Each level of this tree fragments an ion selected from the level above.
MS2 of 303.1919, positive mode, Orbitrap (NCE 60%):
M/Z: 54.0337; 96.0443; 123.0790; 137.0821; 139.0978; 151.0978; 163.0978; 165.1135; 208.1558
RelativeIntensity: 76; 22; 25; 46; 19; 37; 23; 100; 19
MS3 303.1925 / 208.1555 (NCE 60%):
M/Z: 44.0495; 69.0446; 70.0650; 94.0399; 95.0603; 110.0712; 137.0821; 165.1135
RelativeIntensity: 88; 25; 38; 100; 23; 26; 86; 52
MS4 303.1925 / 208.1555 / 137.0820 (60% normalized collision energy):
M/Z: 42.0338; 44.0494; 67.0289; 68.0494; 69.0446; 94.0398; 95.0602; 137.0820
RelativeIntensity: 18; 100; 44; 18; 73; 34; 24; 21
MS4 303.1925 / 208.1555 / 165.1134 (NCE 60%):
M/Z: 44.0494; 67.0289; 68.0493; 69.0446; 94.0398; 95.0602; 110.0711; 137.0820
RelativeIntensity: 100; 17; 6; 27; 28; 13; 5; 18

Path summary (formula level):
C15H23N6O+, minus C5H5NO gives C10H18N5+, minus C4H9N gives C6H9N4+
C15H23N6O+, minus C5H5NO gives C10H18N5+, minus C2H5N gives C8H13N4+
1. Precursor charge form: [M+H]+
2. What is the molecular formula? C15H22N6O
3. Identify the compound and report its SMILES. CCNc1nccc(N2CCN(Cc3cnoc3C)CC2)n1
